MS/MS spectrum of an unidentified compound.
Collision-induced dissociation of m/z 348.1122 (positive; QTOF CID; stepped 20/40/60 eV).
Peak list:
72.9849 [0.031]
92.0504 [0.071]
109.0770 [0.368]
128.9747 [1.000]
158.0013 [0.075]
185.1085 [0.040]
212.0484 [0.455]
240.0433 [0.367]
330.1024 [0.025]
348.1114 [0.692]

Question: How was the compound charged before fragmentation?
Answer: [M+H]+
Question: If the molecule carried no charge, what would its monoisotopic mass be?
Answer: 347.1037
Question: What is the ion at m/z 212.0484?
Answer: C10H11ClNO2+
Question: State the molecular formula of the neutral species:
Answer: C17H18ClN3O3
Question: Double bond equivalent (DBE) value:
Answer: 10
Question: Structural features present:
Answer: amide; pyridine; piperidine; furan; aryl chloride
Question: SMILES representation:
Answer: Cc1ccc(NC(=O)C2CCN(C(=O)c3ccc(Cl)o3)CC2)nc1
